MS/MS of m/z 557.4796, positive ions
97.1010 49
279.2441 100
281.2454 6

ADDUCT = [2M+H]+
FORMULA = C17H30N2O
RDBE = 4
SMILES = C1CCCC1(CC)C(=O)N1CCC(C2CCNC2)CC1
INSTRUMENT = Bruker timsTOF Pro 2
COLLISION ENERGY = 20/40/60 eV combined
CCS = 243.8
